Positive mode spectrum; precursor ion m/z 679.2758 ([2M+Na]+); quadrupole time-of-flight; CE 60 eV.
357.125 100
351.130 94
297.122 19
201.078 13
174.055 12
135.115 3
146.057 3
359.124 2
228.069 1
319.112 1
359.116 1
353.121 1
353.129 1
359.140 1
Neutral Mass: 328.1423
Formula: C18H20N2O4
Fragments: 297.122 C15H18N2NaO3+, 174.055 C10H8NO2+
Smiles: CCc1cccc(C(=O)OC)c1NC(=O)c1noc2c1CCCC2
